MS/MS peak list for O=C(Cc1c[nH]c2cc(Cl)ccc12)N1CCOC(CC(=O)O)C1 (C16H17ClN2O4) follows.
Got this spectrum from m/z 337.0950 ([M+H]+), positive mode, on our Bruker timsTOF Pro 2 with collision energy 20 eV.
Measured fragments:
strong (>30%): 164.027 [C9H7ClN+] 337.096 [C16H18ClN2O4+] 146.082 [C6H12NO3+]
medium (5-30%): 128.071 [C6H10NO2+]
weak (<5%): 319.084 [C16H16ClN2O3+] 277.075 [C14H14ClN2O2+]
Ion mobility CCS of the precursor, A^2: 178.8
